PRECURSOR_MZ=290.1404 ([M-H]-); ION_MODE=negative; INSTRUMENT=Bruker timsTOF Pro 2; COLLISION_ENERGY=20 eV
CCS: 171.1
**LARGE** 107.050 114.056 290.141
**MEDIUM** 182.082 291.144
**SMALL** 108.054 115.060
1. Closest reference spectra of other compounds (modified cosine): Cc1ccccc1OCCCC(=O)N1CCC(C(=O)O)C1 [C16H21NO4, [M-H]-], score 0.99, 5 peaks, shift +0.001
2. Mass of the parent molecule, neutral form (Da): 291.1471
3. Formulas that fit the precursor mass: C16H21NO4 (+2.1 ppm), C17H17N5 (-2.5 ppm), C14H26FNS2 (-4.8 ppm), C17H22FNS (+6.8 ppm), C13H25NO4S (-9.5 ppm); 17 CHNOPSFCl formulas within 10 ppm
4. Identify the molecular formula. C16H21NO4
5. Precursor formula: C16H20NO4-
6. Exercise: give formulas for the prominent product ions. 182.082 C9H12NO3-, 114.056 C5H8NO2-, 107.050 C7H7O-
7. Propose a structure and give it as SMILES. Cc1cccc(OCCCC(=O)N2CCC(C(=O)O)C2)c1
8. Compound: 1-[4-(3-methylphenoxy)butanoyl]pyrrolidine-3-carboxylic acid
